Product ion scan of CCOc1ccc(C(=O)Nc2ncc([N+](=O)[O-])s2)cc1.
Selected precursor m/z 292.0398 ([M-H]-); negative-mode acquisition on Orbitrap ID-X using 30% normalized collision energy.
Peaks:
41.9981 4;
45.9930 7;
57.9753 23;
95.9784 45;
112.9811 23;
215.9991 9;
245.0380 100;
262.0408 5
